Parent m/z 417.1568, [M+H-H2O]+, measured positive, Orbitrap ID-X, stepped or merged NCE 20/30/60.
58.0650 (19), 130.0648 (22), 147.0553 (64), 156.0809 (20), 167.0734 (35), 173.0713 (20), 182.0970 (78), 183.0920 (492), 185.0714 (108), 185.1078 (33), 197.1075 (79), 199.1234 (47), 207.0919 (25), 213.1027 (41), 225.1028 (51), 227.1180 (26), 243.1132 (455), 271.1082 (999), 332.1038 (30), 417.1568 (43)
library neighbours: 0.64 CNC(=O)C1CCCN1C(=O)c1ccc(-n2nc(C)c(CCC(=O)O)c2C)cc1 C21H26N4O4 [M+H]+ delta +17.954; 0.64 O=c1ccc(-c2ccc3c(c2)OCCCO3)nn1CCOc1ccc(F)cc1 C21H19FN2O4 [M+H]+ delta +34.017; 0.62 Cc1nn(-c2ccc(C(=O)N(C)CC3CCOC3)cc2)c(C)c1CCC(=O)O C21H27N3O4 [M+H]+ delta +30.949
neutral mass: 434.1590
formula: C23H22N4O5
fragments: 271.1082 C15H15N2O3+; 243.1132 C14H15N2O2+; 225.1028 C14H13N2O+; 197.1075 C13H13N2+; 185.0714 C11H9N2O+; 183.0920 C12H11N2+; 182.0970 C13H12N+; 147.0553 C8H7N2O+
rdbe: 15
class: Organoheterocyclic compounds > Diazanaphthalenes > Benzodiazines
smiles: CC1(C)NC2N(C1=O)c1ccccc1C2(O)CC(C(=O)O)n1cnc2ccccc2c1=O
name: Tryptoquivaline Q
